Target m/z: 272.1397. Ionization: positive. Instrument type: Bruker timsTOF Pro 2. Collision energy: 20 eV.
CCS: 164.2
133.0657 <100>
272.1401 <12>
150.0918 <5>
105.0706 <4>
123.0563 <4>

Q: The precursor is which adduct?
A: [M+H]+
Q: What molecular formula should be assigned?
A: C15H17N3O2
Q: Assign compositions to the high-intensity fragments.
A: 150.0918 C9H12NO+, 133.0657 C9H9O+, 105.0706 C8H9+
Q: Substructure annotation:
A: amide; benzene ring
Q: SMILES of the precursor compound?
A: Cc1cc(C)cc(C(=O)NC(c2ncon2)C2CC2)c1
